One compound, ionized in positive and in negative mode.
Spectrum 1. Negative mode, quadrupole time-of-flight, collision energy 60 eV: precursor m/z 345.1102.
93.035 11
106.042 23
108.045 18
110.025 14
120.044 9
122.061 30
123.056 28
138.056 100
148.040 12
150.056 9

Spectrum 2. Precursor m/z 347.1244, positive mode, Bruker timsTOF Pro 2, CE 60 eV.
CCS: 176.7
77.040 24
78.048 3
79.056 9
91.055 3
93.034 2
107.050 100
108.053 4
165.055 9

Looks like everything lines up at 346.1175 from 345.1102 as [M-H]-; 346.1171 from 347.1244 as [M+H]+ neutral.
Molecular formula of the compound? C17H18N2O6
What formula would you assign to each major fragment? from the [M-H]- precursor, 123.056 C6H7N2O-, 122.061 C7H8NO-, 110.025 C5H4NO2-, 108.045 C6H6NO-, 106.042 C7H6O-
Deduced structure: O=C(O)COc1cccc(CNC(=O)c2ncoc2C2CCCO2)c1
